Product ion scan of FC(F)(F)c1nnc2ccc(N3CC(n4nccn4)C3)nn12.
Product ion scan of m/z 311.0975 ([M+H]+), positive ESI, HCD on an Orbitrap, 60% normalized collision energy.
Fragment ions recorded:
232.0440(7)
216.0491(100)
214.0534(7)
189.0381(33)
187.0424(43)
160.0506(11)
141.0257(35)
70.0397(5)
54.0336(17)
